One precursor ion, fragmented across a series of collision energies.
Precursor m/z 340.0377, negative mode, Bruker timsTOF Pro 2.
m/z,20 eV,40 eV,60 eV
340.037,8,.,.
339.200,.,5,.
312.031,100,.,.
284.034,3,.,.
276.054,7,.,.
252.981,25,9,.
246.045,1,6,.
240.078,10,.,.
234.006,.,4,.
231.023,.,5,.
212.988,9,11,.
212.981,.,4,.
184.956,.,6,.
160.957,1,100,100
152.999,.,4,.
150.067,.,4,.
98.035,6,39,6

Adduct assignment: [M-H]-. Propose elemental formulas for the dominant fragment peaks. 212.988 C10H7Cl2O-, 160.957 C6H3Cl2O-. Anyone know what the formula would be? C13H13Cl2N5O2. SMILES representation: O=C(Cn1cnnn1)NC1CCCOc2c1ccc(Cl)c2Cl.
